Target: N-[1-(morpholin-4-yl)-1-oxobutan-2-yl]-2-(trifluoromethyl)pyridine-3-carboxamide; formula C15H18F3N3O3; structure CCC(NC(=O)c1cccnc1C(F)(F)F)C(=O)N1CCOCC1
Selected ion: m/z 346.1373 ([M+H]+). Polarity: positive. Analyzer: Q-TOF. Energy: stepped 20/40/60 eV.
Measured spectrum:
70.0659:53[C4H8N+] 88.0763:522[C4H10NO+] 96.0244:80 146.0212:552[C6H3F3N+] 174.0164:999[C7H3F3NO+] 231.0747:495[C10H10F3N2O+] 259.0698:99[C11H10F3N2O2+]
CCS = 171.1
